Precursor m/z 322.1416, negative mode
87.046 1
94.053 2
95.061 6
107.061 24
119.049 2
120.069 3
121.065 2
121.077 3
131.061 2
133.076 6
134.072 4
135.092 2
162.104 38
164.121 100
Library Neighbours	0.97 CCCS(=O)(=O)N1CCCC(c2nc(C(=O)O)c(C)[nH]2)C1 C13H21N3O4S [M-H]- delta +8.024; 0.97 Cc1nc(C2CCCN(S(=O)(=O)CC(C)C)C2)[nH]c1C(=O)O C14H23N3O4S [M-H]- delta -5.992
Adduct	[M-H]-
Formula	C15H21N3O5
Fragments	164.121 C9H14N3-, 162.104 C9H12N3-, 133.076 C8H9N2-, 107.061 C6H7N2-, 95.061 C5H7N2-
Groups	carboxylic acid; carbamate; piperidine; imidazole
Smiles	O(C(=O)N1CCCC(c2nc(C)c(C(=O)O)[nH]2)C1)C1CCOC1
Instrument	Bruker timsTOF Pro 2
Collision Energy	60 eV
